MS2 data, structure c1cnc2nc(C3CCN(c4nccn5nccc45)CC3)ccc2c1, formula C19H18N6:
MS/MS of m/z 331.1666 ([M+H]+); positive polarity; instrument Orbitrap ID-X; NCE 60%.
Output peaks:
119.060 : 4 / 131.060 : 11 = C8H7N2+ / 132.068 : 5 / 147.066 : 5 = C7H7N4+ / 168.068 : 17 = C11H8N2+ / 169.076 : 15 = C11H9N2+ / 171.092 : 75 = C11H11N2+ / 172.087 : 2 = C10H10N3+ / 181.076 : 9 = C12H9N2+ / 182.084 : 11 = C12H10N2+ / 183.092 : 5 = C12H11N2+ / 195.092 : 12 = C13H11N2+ / 197.107 : 100 = C13H13N2+
